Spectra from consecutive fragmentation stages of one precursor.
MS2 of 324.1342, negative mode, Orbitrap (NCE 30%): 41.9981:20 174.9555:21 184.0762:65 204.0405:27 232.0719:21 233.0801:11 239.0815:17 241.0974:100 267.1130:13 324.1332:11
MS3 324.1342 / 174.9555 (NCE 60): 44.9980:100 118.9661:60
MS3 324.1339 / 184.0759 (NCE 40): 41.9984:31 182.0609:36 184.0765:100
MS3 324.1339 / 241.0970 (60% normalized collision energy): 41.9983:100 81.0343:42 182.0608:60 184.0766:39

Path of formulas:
C18H18N3O3-, minus C6H8N2O2 gives C12H10NO-
C18H18N3O3-, minus C4H5NO gives C14H13N2O2-
Ionized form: [M-H]-. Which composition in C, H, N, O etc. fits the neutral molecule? C18H19N3O3. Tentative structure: CNC(=O)c1cc(C(=O)NC2CC2)cn(Cc2ccccc2)c1=O.
